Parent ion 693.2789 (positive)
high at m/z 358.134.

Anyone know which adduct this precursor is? [2M+Na]+
Monoisotopic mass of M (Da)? 335.1445
Best-fit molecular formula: C17H19F2N3O2
Which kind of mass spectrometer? Bruker timsTOF Pro 2
Which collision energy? 60 eV
Collision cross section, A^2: 263.0
